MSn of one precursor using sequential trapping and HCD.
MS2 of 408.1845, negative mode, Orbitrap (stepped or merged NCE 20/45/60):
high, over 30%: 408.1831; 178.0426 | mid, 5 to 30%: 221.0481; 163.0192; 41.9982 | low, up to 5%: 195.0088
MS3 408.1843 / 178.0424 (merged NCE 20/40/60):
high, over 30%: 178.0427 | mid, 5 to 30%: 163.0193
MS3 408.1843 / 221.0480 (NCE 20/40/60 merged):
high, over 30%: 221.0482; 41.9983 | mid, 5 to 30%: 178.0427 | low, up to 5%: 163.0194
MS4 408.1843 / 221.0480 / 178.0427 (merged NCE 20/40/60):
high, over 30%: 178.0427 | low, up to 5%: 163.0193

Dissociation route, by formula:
C24H27ClN3O-, minus C14H18N2O gives C10H9ClN-
C24H27ClN3O-, minus C13H17N gives C11H10ClN2O-, minus CHNO gives C10H9ClN-
Adduct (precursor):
[M-H]-
What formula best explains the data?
C24H28ClN3O
Identify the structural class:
Phenylpiperidines
Structure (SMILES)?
CCc1c(C(=O)NCCc2ccc(N3CCCCC3)cc2)[nH]c2ccc(Cl)cc12
